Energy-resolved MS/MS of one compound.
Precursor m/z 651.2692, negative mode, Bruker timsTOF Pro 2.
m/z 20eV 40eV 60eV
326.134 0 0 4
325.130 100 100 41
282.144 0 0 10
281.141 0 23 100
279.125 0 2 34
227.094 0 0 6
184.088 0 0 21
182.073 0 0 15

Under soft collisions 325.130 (C17H17N4O3-) leads; under hard collisions 281.141 (C16H17N4O-) leads.
Q: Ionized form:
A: [2M-H]-
Q: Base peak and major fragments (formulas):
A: 325.130 C17H17N4O3-, 281.141 C16H17N4O-, 279.125 C16H15N4O-, 184.088 C11H10N3-, 182.073 C11H8N3-
Q: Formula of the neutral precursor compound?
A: C17H18N4O3
Q: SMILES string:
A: Cc1ccc(Nc2cccc(C(=O)N3CCC(C(=O)O)C3)c2)nn1
